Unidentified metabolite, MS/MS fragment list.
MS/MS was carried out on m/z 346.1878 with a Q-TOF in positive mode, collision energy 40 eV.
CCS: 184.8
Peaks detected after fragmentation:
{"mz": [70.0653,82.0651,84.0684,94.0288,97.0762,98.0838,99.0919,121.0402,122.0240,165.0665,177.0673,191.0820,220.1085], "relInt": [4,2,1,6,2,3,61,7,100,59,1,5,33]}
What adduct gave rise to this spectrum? [M+H]+
Formula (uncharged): C17H23N5O3
Connectivity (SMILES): CC(C)(C)c1nc(CN2CCN(C(=O)c3cccnc3O)CC2)no1
